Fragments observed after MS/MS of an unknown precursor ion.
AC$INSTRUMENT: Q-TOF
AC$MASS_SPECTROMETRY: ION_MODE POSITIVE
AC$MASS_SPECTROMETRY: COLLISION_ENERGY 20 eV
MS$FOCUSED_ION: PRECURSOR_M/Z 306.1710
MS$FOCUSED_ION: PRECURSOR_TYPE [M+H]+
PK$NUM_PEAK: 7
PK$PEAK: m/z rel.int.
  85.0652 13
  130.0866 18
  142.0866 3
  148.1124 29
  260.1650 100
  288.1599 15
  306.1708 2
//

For [M+H]+ the neutral molecule weighs 306.1710 - 1.0073 = 305.1637.
Neutral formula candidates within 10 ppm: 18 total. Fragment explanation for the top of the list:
C17H23NO4 +3.3 ppm, 100%
C12H24ClN5O2 +6.1 ppm, 84%
C11H24N5O3P +6.7 ppm, 44%
C12H21F2N5O2 -8.5 ppm, 91%
best_formula=C17H23NO4 ppm_error=+3.3 rdbe=7
Diagnostic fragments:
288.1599 C17H22NO3+, loss of water (H2O)
260.1650 C16H22NO2+, loss of formic acid (or H2O + CO) (CH2O2)
148.1124 C10H14N+, loss of C7H10O4
130.0866 C6H12NO2+, loss of C11H12O2
85.0652 C5H9O+, loss of C12H15NO3
Q: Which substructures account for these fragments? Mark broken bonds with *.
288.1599 *C(=O)C(CC)(CNC(=O)C1CCCCO1)c1ccccc1
260.1650 *C(CC)(CNC(=O)C1CCCCO1)c1ccccc1
148.1124 *NCC(*)(CC)c1ccccc1
130.0866 *NC(=O)C1CCCCO1
The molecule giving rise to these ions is CCC(CNC(=O)C1CCCCO1)(C(=O)O)c1ccccc1 (C17H23NO4).
